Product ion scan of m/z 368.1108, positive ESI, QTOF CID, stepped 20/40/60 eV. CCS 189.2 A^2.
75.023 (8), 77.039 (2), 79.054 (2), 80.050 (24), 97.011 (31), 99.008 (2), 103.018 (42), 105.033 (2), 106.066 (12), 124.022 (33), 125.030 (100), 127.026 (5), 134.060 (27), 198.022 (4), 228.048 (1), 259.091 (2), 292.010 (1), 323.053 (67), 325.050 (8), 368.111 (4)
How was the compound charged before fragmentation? [M+H]+
Monoisotopic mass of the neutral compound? 367.1024
What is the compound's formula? C16H21N3O3S2
Unsaturation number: 8
Please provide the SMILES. CNC(=O)c1ccc(S(=O)(=O)NCC(c2cccs2)N(C)C)cc1
